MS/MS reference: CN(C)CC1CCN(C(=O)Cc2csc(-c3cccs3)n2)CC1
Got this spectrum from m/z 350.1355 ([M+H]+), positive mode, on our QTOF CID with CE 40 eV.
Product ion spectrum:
short, below 5%: 70.9950, 110.0067 | medium, 5-30%: 209.9849, 181.9897 | tall, above 30% of base peak: 98.0965, 207.9890, 179.9942
CCS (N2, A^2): 173.5
